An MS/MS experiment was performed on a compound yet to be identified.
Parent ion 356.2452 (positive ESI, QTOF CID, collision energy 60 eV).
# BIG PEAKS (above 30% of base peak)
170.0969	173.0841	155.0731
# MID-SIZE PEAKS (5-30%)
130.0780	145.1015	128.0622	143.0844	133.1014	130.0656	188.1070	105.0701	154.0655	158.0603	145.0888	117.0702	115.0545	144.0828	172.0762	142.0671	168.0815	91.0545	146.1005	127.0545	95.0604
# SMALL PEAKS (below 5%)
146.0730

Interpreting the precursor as [M+H]+ gives M = 356.2452 - 1.0073, i.e. 355.2379 Da.
Considering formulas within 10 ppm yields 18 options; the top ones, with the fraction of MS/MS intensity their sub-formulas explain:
C17H30FN5O2 -1.2 ppm, 56%
C20H29N5O +2.0 ppm, 91%
C18H34N3O2P -2.6 ppm, 52%
C20H34FNOS +9.6 ppm, 30%
Most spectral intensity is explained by C20H29N5O; it sits at +2.0 ppm with RDBE 9.
Can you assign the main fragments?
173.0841 C9H9N4+, loss of C11H21NO
170.0969 C12H12N+, loss of C8H18N4O
155.0731 C11H9N+, loss of C9H21N4O
145.1015 C11H13+, loss of C9H17N5O
130.0780 C10H10+, loss of C10H20N5O
Matched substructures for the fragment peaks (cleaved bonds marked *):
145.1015 *CCc1cc(C)cc(C)c1C*
Output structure Cc1cc(C)c2c(c1)CCN(C(=O)NCC(c1cnn(C)c1)N(C)C)C2, formula C20H29N5O.
